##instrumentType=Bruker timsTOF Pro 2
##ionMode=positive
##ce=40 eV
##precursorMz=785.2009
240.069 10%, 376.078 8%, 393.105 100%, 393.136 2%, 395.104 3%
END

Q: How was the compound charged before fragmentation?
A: [2M+H]+
Q: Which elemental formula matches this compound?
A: C19H21ClN2O3S
Q: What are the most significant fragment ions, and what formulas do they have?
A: 240.069 C11H14NO3S+
Q: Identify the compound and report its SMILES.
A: Cc1ccc(S(C)(=O)=O)cc1C(=O)N1CCNCC1c1cccc(Cl)c1
